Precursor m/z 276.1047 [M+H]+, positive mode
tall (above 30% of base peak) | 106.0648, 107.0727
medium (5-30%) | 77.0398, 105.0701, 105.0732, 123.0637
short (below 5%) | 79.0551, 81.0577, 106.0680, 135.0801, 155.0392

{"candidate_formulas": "C12H15F2NO4 (+1.9 ppm), C15H17NO2S (-2.1 ppm), C13H11F2N5 (-3.0 ppm); 25 CHNOPSFCl formulas within 10 ppm", "formula": "C15H17NO2S", "diagnostic_ions": "77.0398 = phenyl", "smiles": "c1ccc(NS(=O)(=O)c2ccc(C)cc2C)c(C)c1", "name": "2,4-dimethyl-N-(2-methylphenyl)benzene-1-sulfonamide", "instrument": "Bruker timsTOF Pro 2", "collision_energy": "40 eV", "ccs": "162.7"}
